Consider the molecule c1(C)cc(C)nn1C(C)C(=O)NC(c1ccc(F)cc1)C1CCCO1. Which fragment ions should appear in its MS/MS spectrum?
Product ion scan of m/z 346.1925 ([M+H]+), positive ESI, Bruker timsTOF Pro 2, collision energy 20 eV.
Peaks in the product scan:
strong (>30%): 179.087 [C11H12FO+] 346.193 [C19H25FN3O2+]
medium (5-30%): 109.046 [C7H6F+] 123.093 168.114
weak (<5%): 275.060
